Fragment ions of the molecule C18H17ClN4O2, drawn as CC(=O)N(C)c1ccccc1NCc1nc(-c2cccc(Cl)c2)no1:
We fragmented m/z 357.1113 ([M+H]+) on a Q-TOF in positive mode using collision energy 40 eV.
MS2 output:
135.0923 100
160.1002 33
120.0684 26
159.0924 18
133.0766 18
119.0608 15
145.0765 13
339.1010 12
165.0219 6
118.0656 5
187.0872 5
CCS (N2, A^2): 178.5
